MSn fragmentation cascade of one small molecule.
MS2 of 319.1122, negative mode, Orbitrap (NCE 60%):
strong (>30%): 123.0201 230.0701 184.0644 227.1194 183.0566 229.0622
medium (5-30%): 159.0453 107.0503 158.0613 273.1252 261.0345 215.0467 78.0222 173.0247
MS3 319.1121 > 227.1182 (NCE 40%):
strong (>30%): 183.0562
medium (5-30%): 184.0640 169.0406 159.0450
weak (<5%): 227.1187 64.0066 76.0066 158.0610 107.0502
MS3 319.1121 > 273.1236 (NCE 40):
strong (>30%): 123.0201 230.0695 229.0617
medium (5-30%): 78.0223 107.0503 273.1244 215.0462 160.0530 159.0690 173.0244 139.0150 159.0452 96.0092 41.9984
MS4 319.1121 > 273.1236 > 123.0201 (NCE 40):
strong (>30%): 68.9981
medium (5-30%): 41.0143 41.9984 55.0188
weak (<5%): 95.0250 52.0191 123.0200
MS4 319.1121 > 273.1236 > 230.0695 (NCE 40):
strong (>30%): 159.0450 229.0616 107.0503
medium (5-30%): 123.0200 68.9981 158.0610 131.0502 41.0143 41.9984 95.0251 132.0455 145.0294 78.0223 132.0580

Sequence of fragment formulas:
C16H19N2O3S- -(C2H4O2S)-> C14H15N2O-
C16H19N2O3S- -(CH2S)-> C15H17N2O3- -(C10H14O)-> C5H3N2O2-
C16H19N2O3S- -(CH2S)-> C15H17N2O3- -(C3H7)-> C12H10N2O3-
ADDUCT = [M-H]-
FORMULA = C16H20N2O3S
SMILES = CCCOc1ccc(Cc2c(O)nc(SC)[nH]c2=O)cc1C
NAME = 5-(3-methyl-4-propoxybenzyl)-2-(methylsulfanyl)-4,6-pyrimidinediol
